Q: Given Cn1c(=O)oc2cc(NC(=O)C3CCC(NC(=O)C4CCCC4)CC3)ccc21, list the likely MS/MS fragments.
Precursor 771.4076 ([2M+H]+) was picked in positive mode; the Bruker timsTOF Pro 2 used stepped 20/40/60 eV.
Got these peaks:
[126.0918|28[C7H12NO+]  222.1501|3[C13H20NO2+]  272.1407|15[C15H18N3O2+]  273.1254|3  290.1511|9[C15H20N3O3+]  386.2081|100[C21H28N3O4+]]
Ion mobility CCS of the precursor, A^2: 274.1
